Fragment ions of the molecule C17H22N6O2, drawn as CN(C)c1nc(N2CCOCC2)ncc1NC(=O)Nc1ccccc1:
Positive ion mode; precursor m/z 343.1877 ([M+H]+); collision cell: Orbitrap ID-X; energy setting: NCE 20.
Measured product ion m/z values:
mz,intensity,formula
191.081,4,
224.151,3,C10H18N5O+
250.130,36,C11H16N5O2+
343.187,100,C17H23N6O2+
